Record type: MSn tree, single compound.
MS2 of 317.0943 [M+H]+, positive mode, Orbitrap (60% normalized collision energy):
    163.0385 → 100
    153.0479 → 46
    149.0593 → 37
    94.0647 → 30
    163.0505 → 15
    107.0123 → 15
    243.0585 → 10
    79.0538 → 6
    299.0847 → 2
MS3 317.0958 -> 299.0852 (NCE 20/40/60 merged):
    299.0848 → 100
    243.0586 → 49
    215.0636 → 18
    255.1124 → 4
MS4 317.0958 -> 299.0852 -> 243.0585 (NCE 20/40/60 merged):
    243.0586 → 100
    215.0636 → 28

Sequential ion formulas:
C16H17N2O3S+ -(H2O)-> C16H15N2O2S+ -(C3H4O)-> C13H11N2OS+
1. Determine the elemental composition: C16H16N2O3S
2. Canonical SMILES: Cc1cc(C)nc(SCC(=O)c2ccc3c(c2)OCCO3)n1
